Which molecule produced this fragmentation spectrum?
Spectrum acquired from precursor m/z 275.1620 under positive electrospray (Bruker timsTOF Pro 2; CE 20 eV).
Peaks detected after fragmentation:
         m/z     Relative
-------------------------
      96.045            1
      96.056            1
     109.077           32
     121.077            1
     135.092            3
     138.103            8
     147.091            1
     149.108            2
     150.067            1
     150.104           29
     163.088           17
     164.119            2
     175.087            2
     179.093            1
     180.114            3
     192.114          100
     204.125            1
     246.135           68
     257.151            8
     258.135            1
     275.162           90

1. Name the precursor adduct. [M+H]+
2. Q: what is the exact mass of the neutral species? 274.1542
3. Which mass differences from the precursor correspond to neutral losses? H2O (water) to 257.151
4. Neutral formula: C13H18N6O
5. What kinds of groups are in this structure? amide; secondary amine; pyrrolidine; pyrazole
6. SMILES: Cc1c(C2CNCC2C(=O)Nc2cn[nH]c2)cnn1C
